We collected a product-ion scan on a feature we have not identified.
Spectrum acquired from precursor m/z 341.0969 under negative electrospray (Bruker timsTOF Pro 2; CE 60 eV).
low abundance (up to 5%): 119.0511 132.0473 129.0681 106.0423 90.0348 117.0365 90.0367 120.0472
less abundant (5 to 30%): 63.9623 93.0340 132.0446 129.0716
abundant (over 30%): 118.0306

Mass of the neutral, [M-H]- basis: 341.0969 + 1.0073 = 342.1042 Da
We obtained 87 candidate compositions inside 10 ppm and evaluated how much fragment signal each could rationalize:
C9H20FN6O3PS +0.7 ppm, 100%
C18H18N2O3S +1.1 ppm, 100%
C15H19FN2O4S -2.3 ppm, 100%
C12H19N6O2PS +4.1 ppm, 100%
Tie-break: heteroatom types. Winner C18H18N2O3S (+1.1 ppm, RDBE 11); runner-up C15H19FN2O4S needs more element kinds.
Fragment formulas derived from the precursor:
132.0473 C5H10NOS-, loss of C13H7NO2
132.0446 C8H6NO-, loss of C10H11NO2S
129.0716 C10H9-, loss of C8H8N2O3S
118.0306 C7H4NO-, loss of C11H13NO2S
63.9623 O2S-, loss of C18H17N2O
Candidate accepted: CC1Cc2ccccc2C1NS(=O)(=O)Cc1noc2ccccc12, C18H18N2O3S.
